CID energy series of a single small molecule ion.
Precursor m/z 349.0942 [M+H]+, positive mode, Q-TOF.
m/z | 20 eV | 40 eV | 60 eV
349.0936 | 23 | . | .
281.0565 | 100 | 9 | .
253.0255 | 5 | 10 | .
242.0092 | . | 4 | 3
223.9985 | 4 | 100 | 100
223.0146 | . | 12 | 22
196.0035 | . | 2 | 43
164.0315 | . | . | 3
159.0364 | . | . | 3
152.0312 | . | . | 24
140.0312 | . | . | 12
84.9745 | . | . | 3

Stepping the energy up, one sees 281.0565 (C13H11F2N2OS+) lose its lead to 223.9985 (C10H4F2NOS+).
formula	C16H14F2N4OS
smiles	O=C(NCCCn1ccnc1)c1csc(-c2c(F)cccc2F)n1
